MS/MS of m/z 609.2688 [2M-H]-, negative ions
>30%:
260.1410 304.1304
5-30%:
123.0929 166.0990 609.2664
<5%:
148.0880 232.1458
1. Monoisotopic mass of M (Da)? 305.1376
2. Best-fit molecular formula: C15H19N3O4
3. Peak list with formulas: 304.1304 C15H18N3O4-, 260.1410 C14H18N3O2-, 123.0929 C7H11N2-
4. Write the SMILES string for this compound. Cc1cc(CNC(=O)c2cc(C(C)(C)C)n[nH]2)oc1C(=O)O
5. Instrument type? Bruker timsTOF Pro 2
6. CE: stepped 20/40/60 eV
7. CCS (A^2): 249.4
